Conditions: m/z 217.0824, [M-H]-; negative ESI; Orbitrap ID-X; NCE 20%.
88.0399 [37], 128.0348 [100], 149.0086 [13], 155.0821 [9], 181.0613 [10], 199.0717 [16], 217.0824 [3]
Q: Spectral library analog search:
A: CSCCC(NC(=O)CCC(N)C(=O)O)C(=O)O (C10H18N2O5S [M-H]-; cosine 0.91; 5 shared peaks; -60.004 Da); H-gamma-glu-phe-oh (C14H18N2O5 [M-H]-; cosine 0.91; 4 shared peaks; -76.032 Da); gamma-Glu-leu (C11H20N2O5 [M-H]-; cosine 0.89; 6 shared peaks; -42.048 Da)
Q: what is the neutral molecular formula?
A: C8H14N2O5
Q: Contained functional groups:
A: carboxylic acid, amide, primary amine
Q: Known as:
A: Gamma-Glutamylalanine
Q: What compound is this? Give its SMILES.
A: C(=O)(O)C(C)NC(=O)CCC(N)C(=O)O
